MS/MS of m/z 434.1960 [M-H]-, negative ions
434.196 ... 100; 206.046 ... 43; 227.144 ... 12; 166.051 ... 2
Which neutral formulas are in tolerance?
C21H30ClN5O3 (-1.0 ppm), C30H29NS (+2.8 ppm), C26H29NO5 (-3.0 ppm); 65 CHNOPSFCl formulas within 5 ppm
Determine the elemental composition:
C26H29NO5
Can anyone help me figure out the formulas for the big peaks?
227.144 C16H19O-; 206.046 C10H8NO4-
What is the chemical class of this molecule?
Benzene and substituted derivatives / Benzoic acids and derivatives
Functional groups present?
ester, amide, phenol, methoxy, benzene ring
Deduced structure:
COC(=O)c1ccc(O)c(NC(=O)COc2ccc(C34CC5CC(CC(C5)C3)C4)cc2)c1
MS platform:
Orbitrap ID-X
Which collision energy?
NCE 20
